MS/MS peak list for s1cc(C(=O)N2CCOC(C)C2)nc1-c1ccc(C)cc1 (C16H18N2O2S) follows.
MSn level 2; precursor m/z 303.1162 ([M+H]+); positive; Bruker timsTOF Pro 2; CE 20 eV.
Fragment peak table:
303.1165=100 246.0713=6 245.0751=30 220.0435=10 202.0328=69 84.0812=4
